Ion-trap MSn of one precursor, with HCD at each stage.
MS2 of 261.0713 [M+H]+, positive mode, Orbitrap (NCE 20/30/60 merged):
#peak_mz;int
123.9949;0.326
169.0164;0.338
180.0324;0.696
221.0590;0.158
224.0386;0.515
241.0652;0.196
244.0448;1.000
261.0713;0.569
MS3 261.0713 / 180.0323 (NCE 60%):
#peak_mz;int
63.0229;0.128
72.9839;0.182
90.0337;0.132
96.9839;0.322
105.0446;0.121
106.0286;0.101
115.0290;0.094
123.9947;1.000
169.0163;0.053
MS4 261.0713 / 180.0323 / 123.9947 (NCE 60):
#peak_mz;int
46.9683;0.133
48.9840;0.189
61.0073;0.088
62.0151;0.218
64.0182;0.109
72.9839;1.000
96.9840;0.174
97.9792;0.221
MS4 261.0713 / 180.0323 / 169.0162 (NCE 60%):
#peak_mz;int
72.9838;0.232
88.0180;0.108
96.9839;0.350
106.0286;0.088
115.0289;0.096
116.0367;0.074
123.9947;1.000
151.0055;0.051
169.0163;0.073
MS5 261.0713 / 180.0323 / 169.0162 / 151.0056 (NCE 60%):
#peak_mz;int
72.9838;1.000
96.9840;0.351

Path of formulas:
C10H12ClF2N4+, minus C2H5F2N gives C8H7ClN3+, minus C2H4N2 gives C6H3ClN+
Question: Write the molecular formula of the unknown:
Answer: C10H11ClF2N4
Question: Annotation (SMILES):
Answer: Cc1nc(NCC(F)(F)CN)c(Cl)cc1C#N
